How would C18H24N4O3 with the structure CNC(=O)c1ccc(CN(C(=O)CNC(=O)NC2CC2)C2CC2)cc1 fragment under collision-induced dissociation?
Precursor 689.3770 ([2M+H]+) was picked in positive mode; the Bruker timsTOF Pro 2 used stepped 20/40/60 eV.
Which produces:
141.0663:16[C6H9N2O2+] 148.0762:36[C9H10NO+] 177.1029:10[C10H13N2O+] 205.1341:48[C12H17N2O+] 231.1139:6[C13H15N2O2+] 262.1554:93[C14H20N3O2+] 288.1344:8[C15H18N3O3+] 345.1925:100[C18H25N4O3+]
